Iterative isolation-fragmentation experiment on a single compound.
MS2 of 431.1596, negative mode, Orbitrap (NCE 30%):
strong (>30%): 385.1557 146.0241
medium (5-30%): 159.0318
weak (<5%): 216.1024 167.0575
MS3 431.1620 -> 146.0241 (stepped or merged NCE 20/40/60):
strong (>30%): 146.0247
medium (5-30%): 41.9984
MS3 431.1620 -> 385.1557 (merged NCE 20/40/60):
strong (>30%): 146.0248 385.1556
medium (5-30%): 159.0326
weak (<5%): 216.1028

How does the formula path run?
C25H23N2O5- -(C17H19NO3)-> C8H4NO2-
C25H23N2O5- -(CH2O2)-> C24H21N2O3-
- Ionization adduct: [M+HCOO]-
- Write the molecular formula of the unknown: C24H22N2O3
- Please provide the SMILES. CC(C)CC(C(=O)Nc1ccc2ccccc2c1)N1C(=O)c2ccccc2C1=O
